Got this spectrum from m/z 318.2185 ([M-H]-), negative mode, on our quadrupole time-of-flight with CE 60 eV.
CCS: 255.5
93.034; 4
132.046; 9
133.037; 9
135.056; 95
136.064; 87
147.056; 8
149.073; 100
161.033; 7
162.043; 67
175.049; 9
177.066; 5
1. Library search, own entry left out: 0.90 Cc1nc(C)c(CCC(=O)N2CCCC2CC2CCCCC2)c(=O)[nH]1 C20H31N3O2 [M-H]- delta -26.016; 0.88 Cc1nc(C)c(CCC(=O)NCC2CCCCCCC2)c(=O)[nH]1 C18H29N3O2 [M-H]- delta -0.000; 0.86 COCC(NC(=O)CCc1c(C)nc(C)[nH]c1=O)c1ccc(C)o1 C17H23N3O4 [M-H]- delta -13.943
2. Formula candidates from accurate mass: C18H29N3O2 (-0.6 ppm), C16H34NO3P (-5.8 ppm), C17H34ClNO2 (-6.4 ppm), C14H25N9 (+7.8 ppm); 9 CHNOPSFCl formulas within 10 ppm
3. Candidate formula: C18H29N3O2
4. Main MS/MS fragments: 175.049 C9H7N2O2-; 162.043 C8H6N2O2-; 161.033 C8H5N2O2-; 149.073 C8H9N2O-; 147.056 C8H7N2O-; 136.064 C7H8N2O-; 135.056 C7H7N2O-; 132.046 C8H6NO-
5. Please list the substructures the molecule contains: amide, pyrimidine
6. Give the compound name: 2,6-dimethyl-5-[3-oxo-3-(4-propylazepan-1-yl)propyl]-3,4-dihydropyrimidin-4-one
7. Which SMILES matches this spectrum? CCCC1CCCN(C(=O)CCc2c(C)nc(C)[nH]c2=O)CC1
